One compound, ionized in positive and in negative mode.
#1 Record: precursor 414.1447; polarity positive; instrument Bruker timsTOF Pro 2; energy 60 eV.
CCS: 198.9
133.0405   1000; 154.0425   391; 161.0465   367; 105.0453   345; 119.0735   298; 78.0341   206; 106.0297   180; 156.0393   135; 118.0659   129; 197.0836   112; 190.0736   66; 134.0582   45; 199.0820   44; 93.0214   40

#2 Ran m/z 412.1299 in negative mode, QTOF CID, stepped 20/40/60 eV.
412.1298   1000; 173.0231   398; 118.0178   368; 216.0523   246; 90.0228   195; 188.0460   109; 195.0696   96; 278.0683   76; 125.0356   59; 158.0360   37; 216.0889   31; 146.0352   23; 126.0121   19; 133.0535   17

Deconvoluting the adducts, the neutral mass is 413.1374 from 414.1447 as [M+H]+, 413.1372 from 412.1299 as [M-H]-.
Question: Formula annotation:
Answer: C19H20ClN7O2
Question: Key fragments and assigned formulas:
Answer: from the [M-H]- precursor, 216.0523 C9H6N5O2-; 195.0696 C10H12ClN2-; 125.0356 C5H5N2O2-
Question: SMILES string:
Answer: Cn1nnc2cc(C(=O)NCC(=O)N3CCN(c4ccc(Cl)cc4)CC3)cnc21
Question: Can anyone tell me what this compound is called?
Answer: N-{2-[4-(4-chlorophenyl)piperazin-1-yl]-2-oxoethyl}-3-methyl-3H-[1,2,3]triazolo[4,5-b]pyridine-6-carboxamide
